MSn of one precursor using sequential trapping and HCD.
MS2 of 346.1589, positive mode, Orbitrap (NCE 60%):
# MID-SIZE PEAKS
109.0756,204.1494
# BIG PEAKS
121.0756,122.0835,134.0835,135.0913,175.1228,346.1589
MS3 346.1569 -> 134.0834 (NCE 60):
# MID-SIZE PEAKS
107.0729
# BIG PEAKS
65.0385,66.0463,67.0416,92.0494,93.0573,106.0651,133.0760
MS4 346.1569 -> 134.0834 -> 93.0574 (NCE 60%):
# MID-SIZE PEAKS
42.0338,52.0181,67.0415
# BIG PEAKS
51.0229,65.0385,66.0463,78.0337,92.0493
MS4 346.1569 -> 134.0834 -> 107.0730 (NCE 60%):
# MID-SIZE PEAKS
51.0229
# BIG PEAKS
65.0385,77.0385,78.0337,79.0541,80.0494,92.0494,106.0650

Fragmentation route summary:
C18H24N3O2S+ -(C10H14NO2S)-> C8H10N2+ -(C2H3N)-> C6H7N+
C18H24N3O2S+ -(C10H14NO2S)-> C8H10N2+ -(CHN)-> C7H9N+
1. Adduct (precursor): [M+H]+
2. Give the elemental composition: C18H23N3O2S
3. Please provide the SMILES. Cc1cc(N2CCC(CNS(=O)(=O)c3ccccc3)CC2)ccn1
